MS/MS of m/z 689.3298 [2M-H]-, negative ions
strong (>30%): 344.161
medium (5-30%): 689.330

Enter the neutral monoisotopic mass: 345.1689
Which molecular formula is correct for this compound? C18H23N3O4
Instrument: Bruker timsTOF Pro 2
Collision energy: 20 eV
Collision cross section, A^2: 255.2
